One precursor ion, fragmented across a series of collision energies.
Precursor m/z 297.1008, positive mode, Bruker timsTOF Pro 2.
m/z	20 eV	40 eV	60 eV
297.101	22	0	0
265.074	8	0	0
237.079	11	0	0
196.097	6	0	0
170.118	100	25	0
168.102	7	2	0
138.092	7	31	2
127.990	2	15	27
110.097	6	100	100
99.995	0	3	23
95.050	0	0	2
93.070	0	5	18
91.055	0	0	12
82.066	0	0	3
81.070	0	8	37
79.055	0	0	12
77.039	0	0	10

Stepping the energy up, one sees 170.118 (C9H16NO2+) lose its lead to 110.097 (C7H12N+).
Selected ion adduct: [M+H]+
Predicted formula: C14H17ClN2O3
SMILES: COC(=O)C12CCCC1CN(C(=O)c1cc(Cl)c[nH]1)C2
